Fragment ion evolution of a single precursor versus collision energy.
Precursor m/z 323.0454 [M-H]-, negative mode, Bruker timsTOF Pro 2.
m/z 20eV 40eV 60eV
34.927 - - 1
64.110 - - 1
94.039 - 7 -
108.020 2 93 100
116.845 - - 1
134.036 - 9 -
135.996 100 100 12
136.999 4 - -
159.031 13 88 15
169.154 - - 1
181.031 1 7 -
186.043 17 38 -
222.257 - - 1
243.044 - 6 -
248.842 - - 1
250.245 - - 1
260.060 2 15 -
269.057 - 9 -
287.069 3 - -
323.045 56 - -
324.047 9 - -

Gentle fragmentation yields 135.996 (C7H3ClN-) as the main ion, while stronger fragmentation makes 108.020 (C4H2N3O-) the main ion.
1. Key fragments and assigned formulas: 186.043 C8H4N5O-; 135.996 C7H3ClN-; 108.020 C4H2N3O-
2. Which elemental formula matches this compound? C15H9ClN6O
3. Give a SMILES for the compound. N#Cc1ccc(Cl)c(C(=O)Nc2cnn(-c3ncccn3)c2)c1
